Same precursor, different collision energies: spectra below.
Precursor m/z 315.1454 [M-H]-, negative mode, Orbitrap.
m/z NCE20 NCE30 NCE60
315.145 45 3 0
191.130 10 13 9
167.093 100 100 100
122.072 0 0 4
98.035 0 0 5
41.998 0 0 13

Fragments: 167.093 C7H11N4O-, 41.998 CNO-
Formula: C16H20N4O3
Smiles: Cc1ccc(CC(=O)N2CCCC(c3n[nH]c(=O)[nH]3)C2)cc1O
